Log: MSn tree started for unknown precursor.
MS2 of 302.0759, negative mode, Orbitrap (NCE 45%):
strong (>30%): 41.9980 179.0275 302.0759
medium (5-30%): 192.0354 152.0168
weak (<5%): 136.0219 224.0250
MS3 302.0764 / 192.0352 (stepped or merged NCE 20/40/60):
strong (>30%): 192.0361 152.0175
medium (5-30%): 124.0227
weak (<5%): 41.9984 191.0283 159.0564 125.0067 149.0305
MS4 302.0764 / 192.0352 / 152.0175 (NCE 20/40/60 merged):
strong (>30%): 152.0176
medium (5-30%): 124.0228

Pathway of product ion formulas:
C15H13FN3OS-, minus C6H5FN gives C9H8N2OS-, minus C2H2N gives C7H6NOS-
In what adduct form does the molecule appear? [M-H]-
MolecularFormula: C15H14FN3OS
Structural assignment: c1(=O)[nH]c(CNc2ccc(F)cc2)nc2sc(C)c(C)c12
